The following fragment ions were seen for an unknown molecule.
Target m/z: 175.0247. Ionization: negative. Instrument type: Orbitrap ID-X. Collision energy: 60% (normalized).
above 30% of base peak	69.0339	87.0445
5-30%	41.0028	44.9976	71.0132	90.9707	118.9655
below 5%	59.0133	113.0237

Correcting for [M-H]-, the parent compound comes out at 175.0247 + 1.0073 = 176.0320 Da.
At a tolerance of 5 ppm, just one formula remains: C6H8O6, with -0.6 ppm error and an RDBE of 3.
Proposed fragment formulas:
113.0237 C5H5O3-, loss of CH2O3
87.0445 C4H7O2-, loss of C2O4
71.0132 C3H3O2-, loss of C3H4O4
69.0339 C4H5O-, loss of C2H2O5
44.9976 CHO2-, loss of C5H6O4
41.0028 C2HO-, loss of C4H6O5
On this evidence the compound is Tricarballylic acid (C6H8O6), SMILES C(=O)(O)CC(CC(=O)O)C(=O)O.
